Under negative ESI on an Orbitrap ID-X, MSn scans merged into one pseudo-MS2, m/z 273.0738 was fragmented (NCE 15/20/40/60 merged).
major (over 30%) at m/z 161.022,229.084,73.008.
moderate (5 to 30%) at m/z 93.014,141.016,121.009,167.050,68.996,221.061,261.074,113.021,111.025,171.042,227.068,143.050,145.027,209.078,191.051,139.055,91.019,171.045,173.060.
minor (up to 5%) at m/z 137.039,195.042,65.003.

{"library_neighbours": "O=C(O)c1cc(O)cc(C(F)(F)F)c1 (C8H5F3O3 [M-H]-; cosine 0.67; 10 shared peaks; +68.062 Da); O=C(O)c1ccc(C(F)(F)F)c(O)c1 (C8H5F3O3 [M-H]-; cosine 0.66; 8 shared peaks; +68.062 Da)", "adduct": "[M-H]-", "formula": "C13H13F3O3", "neutral_losses": "CO2 (carbon dioxide) to 229.084", "smiles": "O=C(O)C1(c2cccc(C(F)(F)F)c2)CCOCC1"}
